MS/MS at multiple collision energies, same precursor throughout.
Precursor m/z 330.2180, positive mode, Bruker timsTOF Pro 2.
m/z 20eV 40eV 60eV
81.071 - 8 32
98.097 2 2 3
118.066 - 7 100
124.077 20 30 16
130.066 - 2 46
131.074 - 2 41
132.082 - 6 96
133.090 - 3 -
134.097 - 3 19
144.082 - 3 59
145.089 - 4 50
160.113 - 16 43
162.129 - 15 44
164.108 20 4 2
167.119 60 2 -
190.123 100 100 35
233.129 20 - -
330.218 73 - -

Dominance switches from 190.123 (C12H16NO+) to 118.066 (C8H8N+) across the collision energy range.
Adduct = [M+H]+
Formula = C19H27N3O2
Smiles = C1CN(c2ccccc2C(C)NC(=O)N2CCCC3CC32)CCO1
